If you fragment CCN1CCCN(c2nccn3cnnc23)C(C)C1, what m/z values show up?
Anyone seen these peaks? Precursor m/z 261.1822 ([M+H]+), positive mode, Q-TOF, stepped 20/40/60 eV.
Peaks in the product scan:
• 84.0808 15 = C5H10N+
• 86.0965 12 = C5H12N+
• 94.0400 16
• 100.1125 9 = C6H14N+
• 121.0511 38 = C5H5N4+
• 134.0591 3
• 135.0672 5
• 136.0622 7 = C5H6N5+
• 147.0667 3 = C7H7N4+
• 148.0623 81 = C6H6N5+
• 176.0936 85 = C8H10N5+
• 178.1097 5 = C8H12N5+
• 190.1095 9 = C9H12N5+
• 216.1248 5 = C11H14N5+
• 218.1406 4 = C11H16N5+
• 261.1830 100 = C13H21N6+
